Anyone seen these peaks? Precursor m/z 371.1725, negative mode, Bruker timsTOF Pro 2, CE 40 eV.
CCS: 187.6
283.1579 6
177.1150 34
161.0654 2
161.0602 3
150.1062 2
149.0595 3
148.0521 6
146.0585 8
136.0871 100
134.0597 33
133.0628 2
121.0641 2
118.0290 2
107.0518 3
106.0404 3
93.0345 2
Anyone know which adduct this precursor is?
[M+HCOO]-
Which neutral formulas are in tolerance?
C18H22N4O2 (+0.1 ppm), C15H23FN4O3 (-3.4 ppm), C14H30O6S (-6.2 ppm), C11H27FN6S2 (+6.2 ppm), C12H27ClN4O4 (+6.8 ppm); 31 CHNOPSFCl formulas within 10 ppm
Which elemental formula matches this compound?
C18H22N4O2
Formula, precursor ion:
C19H23N4O4-
Which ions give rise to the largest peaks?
177.1150 C9H13N4-; 136.0871 C7H10N3-; 134.0597 C8H8NO-
Which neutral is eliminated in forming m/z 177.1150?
C10H10O4
Suggested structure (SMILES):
CC(C)c1nccc(NCCN2Cc3ccccc3OCC2=O)n1
